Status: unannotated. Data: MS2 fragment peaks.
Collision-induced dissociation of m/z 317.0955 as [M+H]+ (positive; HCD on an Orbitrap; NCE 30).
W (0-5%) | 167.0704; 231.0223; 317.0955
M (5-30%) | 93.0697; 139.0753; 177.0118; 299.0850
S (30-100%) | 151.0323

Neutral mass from [M+H]+: 317.0955 - 1.0073 = 316.0882 Da.
Accurate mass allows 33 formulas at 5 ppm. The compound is C16H16N2O3S (+0.2 ppm, 10 rings plus double bonds).
Here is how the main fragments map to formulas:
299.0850 C16H15N2O2S+, loss of water (H2O)
231.0223 C11H7N2O2S+, loss of C5H10O
177.0118 C8H5N2OS+, loss of C8H12O2
167.0704 C9H11O3+, loss of C7H6N2S
151.0323 C7H7N2S+, loss of C9H10O3
139.0753 C8H11O2+, loss of C8H6N2OS
93.0697 C7H9+, loss of C9H8N2O3S
Record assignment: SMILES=CC1=CCC(C(=O)O)C(C(=O)Nc2nc3ccccc3s2)C1; formula=C16H16N2O3S
